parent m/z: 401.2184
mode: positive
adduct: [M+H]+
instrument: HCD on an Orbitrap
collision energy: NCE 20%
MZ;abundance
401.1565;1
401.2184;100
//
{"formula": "C21H28N4O4"}
